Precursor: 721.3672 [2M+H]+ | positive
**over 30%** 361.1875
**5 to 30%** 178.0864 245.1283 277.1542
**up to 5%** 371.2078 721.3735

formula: C18H24N4O4
groups: amide; methoxy; pyridine; pyrrolidine
smiles: COC1CC(c2nnc(C)o2)N(C(=O)c2cc(O)nc(CC(C)C)c2)C1
instrument: Bruker timsTOF Pro 2
collision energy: stepped 20/40/60 eV
ccs: 268.9
